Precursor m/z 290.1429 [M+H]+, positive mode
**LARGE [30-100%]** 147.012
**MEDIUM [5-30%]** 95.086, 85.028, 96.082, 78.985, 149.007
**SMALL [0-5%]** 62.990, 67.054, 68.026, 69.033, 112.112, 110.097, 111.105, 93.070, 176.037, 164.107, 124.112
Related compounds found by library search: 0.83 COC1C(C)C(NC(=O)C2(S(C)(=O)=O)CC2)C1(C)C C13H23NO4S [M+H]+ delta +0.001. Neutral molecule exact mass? 289.1348. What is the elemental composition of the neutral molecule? C13H23NO4S. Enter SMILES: COC1CCN(C(=O)C2(S(C)(=O)=O)CC2)CC1(C)C. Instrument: Bruker timsTOF Pro 2. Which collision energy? 40 eV. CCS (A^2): 161.8.
